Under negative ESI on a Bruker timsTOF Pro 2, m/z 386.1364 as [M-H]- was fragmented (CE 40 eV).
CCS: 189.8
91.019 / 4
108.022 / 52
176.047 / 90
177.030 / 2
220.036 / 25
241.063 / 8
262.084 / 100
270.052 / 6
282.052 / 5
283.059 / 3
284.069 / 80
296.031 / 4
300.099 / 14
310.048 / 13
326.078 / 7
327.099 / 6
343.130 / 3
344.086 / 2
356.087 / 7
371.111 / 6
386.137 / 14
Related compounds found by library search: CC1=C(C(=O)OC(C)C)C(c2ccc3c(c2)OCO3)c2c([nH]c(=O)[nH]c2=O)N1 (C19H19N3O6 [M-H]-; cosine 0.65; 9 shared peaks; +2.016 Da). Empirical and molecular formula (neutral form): C19H21N3O6. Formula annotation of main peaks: 284.069 C14H10N3O4-; 262.084 C12H12N3O4-; 176.047 C8H6N3O2-. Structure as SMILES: COc1cc(C2C(C(=O)OC(C)C)=C(C)Nc3[nH]c(=O)[nH]c(=O)c32)ccc1O.
